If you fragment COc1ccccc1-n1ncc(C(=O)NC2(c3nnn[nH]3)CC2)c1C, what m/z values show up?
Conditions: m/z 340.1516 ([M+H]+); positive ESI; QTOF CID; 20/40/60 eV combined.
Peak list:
strong: 215.0820 [C12H11N2O2+] | medium: 143.0611 [C9H7N2+],144.0683 [C9H8N2+],172.0633,183.0564 [C11H7N2O+],200.0586 | weak: 117.0597,134.0601,148.0775,171.0576 [C10H7N2O+],189.1036 [C11H13N2O+],269.1384,270.1251 [C15H16N3O2+],312.1486,340.1526 [C16H18N7O2+]
